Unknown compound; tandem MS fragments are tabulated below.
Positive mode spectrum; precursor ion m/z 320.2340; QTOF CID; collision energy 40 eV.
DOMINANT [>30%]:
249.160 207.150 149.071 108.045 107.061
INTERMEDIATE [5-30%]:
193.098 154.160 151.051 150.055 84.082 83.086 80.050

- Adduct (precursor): [M+H]+
- Based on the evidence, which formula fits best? C18H29N3O2
- Structure, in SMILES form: Cc1onc(C2CC2)c1C(=O)NC(CC(C)C)CN1CCCC1
